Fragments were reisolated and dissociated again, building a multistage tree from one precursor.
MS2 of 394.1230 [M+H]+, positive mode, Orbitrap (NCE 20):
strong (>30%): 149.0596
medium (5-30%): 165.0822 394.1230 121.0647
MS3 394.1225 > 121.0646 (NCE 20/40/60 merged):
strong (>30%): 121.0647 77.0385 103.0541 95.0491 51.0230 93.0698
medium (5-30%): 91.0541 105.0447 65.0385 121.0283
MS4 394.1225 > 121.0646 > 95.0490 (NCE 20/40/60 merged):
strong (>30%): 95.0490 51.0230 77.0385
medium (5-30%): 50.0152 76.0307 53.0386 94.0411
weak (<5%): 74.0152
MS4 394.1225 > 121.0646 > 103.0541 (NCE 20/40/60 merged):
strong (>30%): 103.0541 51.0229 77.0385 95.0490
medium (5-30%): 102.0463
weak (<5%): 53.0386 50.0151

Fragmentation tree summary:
C18H21FN3O4S+ -(C10H12FN3O3S)-> C8H9O+ -(C2H2)-> C6H7O+
C18H21FN3O4S+ -(C10H12FN3O3S)-> C8H9O+ -(H2O)-> C8H7+
{"formula": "C18H20FN3O4S", "smiles": "CCOc1ccccc1C(=O)NCCN1c2cc(F)ccc2N(C)S1(=O)=O"}
